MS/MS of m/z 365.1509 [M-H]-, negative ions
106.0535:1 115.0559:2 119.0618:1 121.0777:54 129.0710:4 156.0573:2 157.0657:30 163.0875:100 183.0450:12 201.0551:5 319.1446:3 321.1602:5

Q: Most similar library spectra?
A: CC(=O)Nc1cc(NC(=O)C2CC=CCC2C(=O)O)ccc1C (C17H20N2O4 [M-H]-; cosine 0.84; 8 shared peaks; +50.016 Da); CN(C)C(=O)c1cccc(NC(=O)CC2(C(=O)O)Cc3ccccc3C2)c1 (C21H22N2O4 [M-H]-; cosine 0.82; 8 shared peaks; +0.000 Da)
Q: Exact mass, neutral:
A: 366.1580
Q: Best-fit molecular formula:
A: C21H22N2O4
Q: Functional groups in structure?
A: carboxylic acid, amide, benzene ring
Q: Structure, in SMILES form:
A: CC(=O)N(C)c1cccc(NC(=O)CC2(C(=O)O)Cc3ccccc3C2)c1
Q: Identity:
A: 2-({[3-(N-methylacetamido)phenyl]carbamoyl}methyl)-2,3-dihydro-1H-indene-2-carboxylic acid
Q: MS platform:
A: Bruker timsTOF Pro 2
Q: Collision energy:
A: 40 eV
Q: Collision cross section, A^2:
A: 196.6
